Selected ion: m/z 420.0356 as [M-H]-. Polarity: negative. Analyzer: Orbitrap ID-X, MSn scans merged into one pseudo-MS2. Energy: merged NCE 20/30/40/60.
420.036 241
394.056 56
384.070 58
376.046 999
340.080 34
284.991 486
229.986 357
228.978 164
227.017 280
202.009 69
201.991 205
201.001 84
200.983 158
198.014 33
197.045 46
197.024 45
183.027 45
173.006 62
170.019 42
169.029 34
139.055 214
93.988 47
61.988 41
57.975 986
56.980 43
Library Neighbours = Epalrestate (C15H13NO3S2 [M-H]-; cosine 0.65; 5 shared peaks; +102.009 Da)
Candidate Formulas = C19H13F2NO6S (-0.7 ppm), C12H22Cl2F4NO2PS (+1.6 ppm), C12H13F2N7O4S2 (-2.3 ppm), C22H15NO4S2 (-3.3 ppm); 136 CHNOPSFCl formulas within 5 ppm
Formula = C22H15NO4S2
Fragments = 376.046 C21H14NO2S2-, 284.991 C14H7NO2S2-, 227.017 C13H7O2S-, 183.027 C12H7S-, 173.006 C10H5OS-, 139.055 C11H7-, 93.988 C5H2S-, 57.975 CNS-
Smiles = O=C(O)c1ccc(-c2ccc(C=C3SC(=S)N(Cc4ccccc4)C3=O)o2)cc1
Name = Leukadherin-1
